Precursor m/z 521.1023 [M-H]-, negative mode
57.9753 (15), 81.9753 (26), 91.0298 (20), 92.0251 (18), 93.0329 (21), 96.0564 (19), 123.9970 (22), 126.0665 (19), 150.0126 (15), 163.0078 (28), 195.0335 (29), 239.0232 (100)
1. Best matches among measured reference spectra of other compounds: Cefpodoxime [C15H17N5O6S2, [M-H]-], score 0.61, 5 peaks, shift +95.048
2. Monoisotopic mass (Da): 522.1104
3. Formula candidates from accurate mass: C35H19FO2S (+1.1 ppm), C18H17F2N10O5P (+1.3 ppm), C19H22N8O6S2 (-1.5 ppm), C17H23ClN6O11 (-3.4 ppm), C24H19FN6O5S (-5.0 ppm); 307 CHNOPSFCl formulas within 5 ppm
4. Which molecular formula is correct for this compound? C19H22N8O6S2
5. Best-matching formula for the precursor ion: C19H21N8O6S2-
6. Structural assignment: CON=C(C(=O)NC1C(=O)N2C(C(=O)O)=C(Cn3ccc(=N)n3CCO)CSC12)c1csc(N)n1
7. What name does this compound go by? cefoselisum
8. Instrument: Orbitrap ID-X, MSn scans merged into one pseudo-MS2
9. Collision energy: stepped or merged NCE 15/20/40/60
